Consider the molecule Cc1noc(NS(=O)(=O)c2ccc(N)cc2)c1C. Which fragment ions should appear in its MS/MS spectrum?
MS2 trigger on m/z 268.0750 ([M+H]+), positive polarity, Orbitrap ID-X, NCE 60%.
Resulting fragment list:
92.049 : 100 | 65.038 : 78 | 108.044 : 73 | 110.060 : 23 | 44.049 : 20 | 80.049 : 16 | 68.049 : 15 | 55.018 : 11 | 113.071 : 9 | 71.060 : 8 | 42.034 : 8 | 96.044 : 6
